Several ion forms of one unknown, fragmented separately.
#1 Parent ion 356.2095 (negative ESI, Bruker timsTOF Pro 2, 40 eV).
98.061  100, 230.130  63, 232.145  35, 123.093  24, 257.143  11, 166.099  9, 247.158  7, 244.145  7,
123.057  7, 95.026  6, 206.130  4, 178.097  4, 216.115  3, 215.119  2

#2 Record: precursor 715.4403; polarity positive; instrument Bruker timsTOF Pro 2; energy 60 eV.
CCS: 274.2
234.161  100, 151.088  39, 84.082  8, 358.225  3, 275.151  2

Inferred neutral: 357.2168 from 356.2095 as [M-H]-; 357.2165 from 715.4403 as [2M+H]+
Question: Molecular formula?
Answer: C19H27N5O2
Question: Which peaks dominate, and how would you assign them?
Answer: from the [2M+H]+ precursor, 234.161 C13H20N3O+; 151.088 C8H11N2O+; 84.082 C5H10N+
Question: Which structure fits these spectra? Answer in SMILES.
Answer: n1nc(C2CCCCN2C(=O)c2cc(C(C)(C)C)n[nH]2)oc1C1CCC1
